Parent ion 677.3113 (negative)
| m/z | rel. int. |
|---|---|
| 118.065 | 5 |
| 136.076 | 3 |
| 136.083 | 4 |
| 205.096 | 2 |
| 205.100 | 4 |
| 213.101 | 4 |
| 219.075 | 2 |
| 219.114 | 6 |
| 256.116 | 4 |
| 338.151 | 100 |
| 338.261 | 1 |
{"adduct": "[2M-H]-", "formula": "C19H21N3O3", "precursor_ion": "C38H41N6O6-", "smiles": "CC(C)c1cc(C(=O)N2CCN(c3ccccc3)C(=O)C2)cc(O)n1", "name": "4-[2-hydroxy-6-(propan-2-yl)pyridine-4-carbonyl]-1-phenylpiperazin-2-one", "instrument": "Bruker timsTOF Pro 2", "collision_energy": "60 eV", "ccs": "263.6"}
